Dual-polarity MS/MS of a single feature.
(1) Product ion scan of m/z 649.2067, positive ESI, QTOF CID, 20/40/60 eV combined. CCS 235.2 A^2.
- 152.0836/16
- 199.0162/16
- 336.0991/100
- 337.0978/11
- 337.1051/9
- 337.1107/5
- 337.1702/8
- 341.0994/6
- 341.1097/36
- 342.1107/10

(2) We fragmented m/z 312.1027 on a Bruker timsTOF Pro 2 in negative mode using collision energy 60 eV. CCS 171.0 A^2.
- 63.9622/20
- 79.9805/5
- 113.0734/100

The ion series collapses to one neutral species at 313.1087 from 649.2067 as [2M+Na]+, 313.1100 from 312.1027 as [M-H]-.
- State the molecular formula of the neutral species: C13H19N3O4S
- Product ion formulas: from the [M-H]- precursor, 113.0734 C5H9N2O-, 79.9805 H2NO2S-, 63.9622 O2S-
- Predicted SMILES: O=C1CCC(CNS(=O)(=O)N2CCCC2c2ccco2)N1
